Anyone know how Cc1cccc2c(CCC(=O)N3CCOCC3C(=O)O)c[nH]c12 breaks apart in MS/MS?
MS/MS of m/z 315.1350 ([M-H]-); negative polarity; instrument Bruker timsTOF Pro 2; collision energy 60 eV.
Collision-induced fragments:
> 130.066 1.00 (C9H8N-)
> 130.051 0.23 (C5H8NO3-)
> 156.081 0.09 (C11H10N-)
> 154.065 0.03 (C11H8N-)
> 98.062 0.03 (C5H8NO-)
CCS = 176.6
